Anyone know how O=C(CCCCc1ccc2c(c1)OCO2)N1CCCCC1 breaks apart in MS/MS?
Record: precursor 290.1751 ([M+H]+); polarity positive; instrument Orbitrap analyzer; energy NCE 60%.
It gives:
```text
41.038  10%,
69.070  77%,
84.080  10%,
86.096  100%,
91.054  4%,
103.054  10%,
112.075  35%,
131.049  35%,
133.064  6%,
135.044  15%,
161.059  6%,
168.138  8%
```
